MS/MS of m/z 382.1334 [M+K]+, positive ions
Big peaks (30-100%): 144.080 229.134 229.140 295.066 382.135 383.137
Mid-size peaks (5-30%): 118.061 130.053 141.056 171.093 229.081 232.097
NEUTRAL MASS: 343.1718
FORMULA: C19H25N3OS
SMILES: Cc1csc(C(C)(C)NCC(=O)NC2(c3ccccc3)CCC2)n1
INSTRUMENT: Bruker timsTOF Pro 2
COLLISION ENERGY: 20/40/60 eV combined
CCS: 192.8
